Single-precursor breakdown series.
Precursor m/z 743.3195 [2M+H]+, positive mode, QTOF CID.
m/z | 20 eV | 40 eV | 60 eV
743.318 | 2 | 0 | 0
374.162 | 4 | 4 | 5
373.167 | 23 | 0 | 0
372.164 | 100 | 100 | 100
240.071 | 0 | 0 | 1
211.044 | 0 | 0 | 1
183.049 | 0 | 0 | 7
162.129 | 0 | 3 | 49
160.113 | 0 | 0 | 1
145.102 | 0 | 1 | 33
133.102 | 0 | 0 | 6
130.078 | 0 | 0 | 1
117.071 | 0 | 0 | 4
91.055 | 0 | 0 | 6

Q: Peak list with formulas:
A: 372.164 C21H26NO3S+; 162.129 C11H16N+; 145.102 C11H13+
Q: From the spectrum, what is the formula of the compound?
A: C21H25NO3S
Q: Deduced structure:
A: CCC1Cc2ccccc2CN1C(=O)Cc1cccc(S(=O)(=O)CC)c1
Q: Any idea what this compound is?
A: 2-[3-(ethanesulfonyl)phenyl]-1-(3-ethyl-1,2,3,4-tetrahydroisoquinolin-2-yl)ethan-1-one
